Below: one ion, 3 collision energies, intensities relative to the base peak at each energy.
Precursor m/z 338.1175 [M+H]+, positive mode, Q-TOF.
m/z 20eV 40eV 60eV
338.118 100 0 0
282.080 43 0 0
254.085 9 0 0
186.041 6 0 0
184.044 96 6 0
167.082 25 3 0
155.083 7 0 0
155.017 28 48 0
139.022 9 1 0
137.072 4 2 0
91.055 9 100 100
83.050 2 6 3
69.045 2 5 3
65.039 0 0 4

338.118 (C15H20N3O4S+) dominates at low energy and 91.055 (C7H7+) at high energy.
FORMULA: C15H19N3O4S
SMILES: Cc1noc(C2OCCC2CNS(=O)(=O)c2ccccc2C)n1
NAME: 2-methyl-N-{[(2S,3S)-2-(3-methyl-1,2,4-oxadiazol-5-yl)oxolan-3-yl]methyl}benzene-1-sulfonamide
